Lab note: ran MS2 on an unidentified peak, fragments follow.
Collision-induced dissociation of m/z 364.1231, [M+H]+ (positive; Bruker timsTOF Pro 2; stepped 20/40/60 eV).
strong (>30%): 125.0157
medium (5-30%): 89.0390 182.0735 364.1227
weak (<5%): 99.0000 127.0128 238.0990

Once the [M+H]+ adduct is accounted for, M = 364.1231 - 1.0073 = 363.1158 Da.
Note: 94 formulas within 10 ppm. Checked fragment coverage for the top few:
C13H16F3N5O4 +1.1 ppm, 100%
C18H19ClFN3O2 +2.3 ppm, 100%
C11H21N7O3S2 +3.0 ppm, 100%
Fragments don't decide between C18H19ClFN3O2 and C13H16F3N5O4 here. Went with C18H19ClFN3O2 (+2.3 ppm, RDBE 10).
Observed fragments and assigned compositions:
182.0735 C10H13ClN+, loss of C8H7FN2O2
125.0157 C7H6Cl+, loss of C11H14FN3O2; chlorobenzyl
89.0390 C7H5+, loss of C11H15ClFN3O2
Solution: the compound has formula C18H19ClFN3O2 and SMILES CCN(CC(=O)Nc1ccc(F)c(C(N)=O)c1)Cc1ccc(Cl)cc1.
